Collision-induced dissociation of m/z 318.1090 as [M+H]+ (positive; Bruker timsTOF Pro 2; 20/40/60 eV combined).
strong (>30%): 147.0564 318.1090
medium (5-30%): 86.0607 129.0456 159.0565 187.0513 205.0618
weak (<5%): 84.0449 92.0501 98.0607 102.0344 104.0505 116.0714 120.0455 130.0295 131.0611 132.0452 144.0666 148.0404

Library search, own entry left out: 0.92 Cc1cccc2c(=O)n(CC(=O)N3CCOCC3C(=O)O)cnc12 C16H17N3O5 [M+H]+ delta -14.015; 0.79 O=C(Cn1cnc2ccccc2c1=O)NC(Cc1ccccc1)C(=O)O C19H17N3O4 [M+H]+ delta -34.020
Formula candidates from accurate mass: C8H21ClN5O4P (-0.8 ppm), C15H15N3O5 (+1.7 ppm), C8H18ClF2N7S (+5.1 ppm); 51 CHNOPSFCl formulas within 10 ppm
Formula: C15H15N3O5
MS2 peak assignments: 187.0513 C10H7N2O2+, 159.0565 C9H7N2O+, 147.0564 C8H7N2O+
Rings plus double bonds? 10
Structure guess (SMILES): O=C(O)C1COCCN1C(=O)Cn1cnc2ccccc2c1=O
